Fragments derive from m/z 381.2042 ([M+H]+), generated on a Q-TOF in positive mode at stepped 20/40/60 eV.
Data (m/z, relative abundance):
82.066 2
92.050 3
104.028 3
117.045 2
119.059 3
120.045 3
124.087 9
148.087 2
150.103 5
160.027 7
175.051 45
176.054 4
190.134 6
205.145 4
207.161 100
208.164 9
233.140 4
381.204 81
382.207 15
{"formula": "C20H24N6O2", "smiles": "COc1cccc2c(C(=O)N3CCC(c4nnc5n4CCCC5)CC3)n[nH]c12"}
